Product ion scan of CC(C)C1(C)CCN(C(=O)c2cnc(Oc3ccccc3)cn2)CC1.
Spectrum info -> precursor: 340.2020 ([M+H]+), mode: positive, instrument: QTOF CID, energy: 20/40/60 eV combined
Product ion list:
**STRONG, above 30% of base peak** 116.0497 144.0449 171.0559 [C10H7N2O+] 340.2030 [C20H26N3O2+]
**MEDIUM, 5-30%** 77.0387 [C6H5+] 89.0386 199.0509 [C11H7N2O2+]
Ion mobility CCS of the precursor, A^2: 189.0
